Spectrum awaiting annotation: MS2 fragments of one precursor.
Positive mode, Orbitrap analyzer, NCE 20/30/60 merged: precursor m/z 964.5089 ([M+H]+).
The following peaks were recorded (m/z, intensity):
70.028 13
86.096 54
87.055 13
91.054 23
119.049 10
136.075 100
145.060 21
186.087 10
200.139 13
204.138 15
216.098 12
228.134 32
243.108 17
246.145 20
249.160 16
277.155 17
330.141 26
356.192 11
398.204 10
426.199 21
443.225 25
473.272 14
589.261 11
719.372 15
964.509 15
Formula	C43H69N11O14
Name	Carcinoembryonic Antigen CEA
Smiles	CC(C)CC(NC(=O)C(CC(N)=O)NC(=O)C(CC(C)C)NC(=O)C(CC(N)=O)NC(=O)C(C)NC(=O)CNC(=O)C(CO)NC(=O)C(CC(C)C)NC(=O)C(N)Cc1ccc(O)cc1)C(=O)O
